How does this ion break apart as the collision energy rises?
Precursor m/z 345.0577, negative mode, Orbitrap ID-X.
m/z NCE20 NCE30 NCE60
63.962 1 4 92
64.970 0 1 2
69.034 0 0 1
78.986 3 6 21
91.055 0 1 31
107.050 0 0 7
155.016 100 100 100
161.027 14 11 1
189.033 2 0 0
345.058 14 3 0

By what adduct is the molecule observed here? [M-H]-. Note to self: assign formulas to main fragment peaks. 161.027 C6H9O3S-; 155.016 C7H7O2S-; 91.055 C7H7-; 78.986 CH3O2S-; 63.962 O2S-. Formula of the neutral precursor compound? C13H18N2O5S2. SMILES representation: Cc1ccc(S(=O)(=O)NNC(=O)CC2CCS(=O)(=O)C2)cc1.
